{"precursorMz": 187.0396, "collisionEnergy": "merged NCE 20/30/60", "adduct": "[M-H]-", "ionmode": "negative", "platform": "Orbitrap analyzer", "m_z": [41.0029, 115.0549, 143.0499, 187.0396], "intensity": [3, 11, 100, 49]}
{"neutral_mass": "188.0473", "precursor_ion": "C11H7O3-", "fragments": "143.0499 C10H7O-; 115.0549 C9H7-", "neutral_losses": "CO2 (carbon dioxide) to 143.0499", "formula": "C11H8O3", "rdbe": "8", "class": "Benzenoids > Naphthalenes > Naphthalenecarboxylic acids and derivatives", "groups": "carboxylic acid, phenol, benzene ring", "smiles": "O=C(O)c1ccc2ccccc2c1O", "name": "1-Hydroxy-2-naphthoic acid"}
